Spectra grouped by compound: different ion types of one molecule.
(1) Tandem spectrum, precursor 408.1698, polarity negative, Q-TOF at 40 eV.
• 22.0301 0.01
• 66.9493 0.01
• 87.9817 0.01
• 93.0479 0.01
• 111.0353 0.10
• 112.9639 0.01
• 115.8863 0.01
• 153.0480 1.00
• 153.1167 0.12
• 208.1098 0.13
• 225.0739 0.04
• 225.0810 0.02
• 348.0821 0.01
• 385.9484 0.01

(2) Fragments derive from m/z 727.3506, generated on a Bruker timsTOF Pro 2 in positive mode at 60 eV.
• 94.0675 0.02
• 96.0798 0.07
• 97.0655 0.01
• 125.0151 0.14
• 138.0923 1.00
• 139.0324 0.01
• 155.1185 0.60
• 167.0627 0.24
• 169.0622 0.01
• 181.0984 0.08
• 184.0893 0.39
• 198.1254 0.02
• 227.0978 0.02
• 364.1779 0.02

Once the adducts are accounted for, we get 363.1716 from 408.1698 as [M+HCOO]-; 363.1717 from 727.3506 as [2M+H]+.
Formula: C19H26ClN3O2
Fragments: from the [M+HCOO]- precursor, 208.1098 C10H14N3O2-; 153.0480 C9H10Cl-
Smiles: Cc1noc(C)c1CC(C)NC(=O)NCC(C)(C)c1cccc(Cl)c1
